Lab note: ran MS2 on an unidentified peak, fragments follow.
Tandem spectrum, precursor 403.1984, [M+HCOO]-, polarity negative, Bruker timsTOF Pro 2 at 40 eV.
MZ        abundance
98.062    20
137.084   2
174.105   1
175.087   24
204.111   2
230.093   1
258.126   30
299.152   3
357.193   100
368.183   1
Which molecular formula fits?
C19H26N4O3
Resolved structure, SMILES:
CC(CNC(=O)c1ccc2c(c1)NC(=O)CCN2C)N1CCCCC1=O
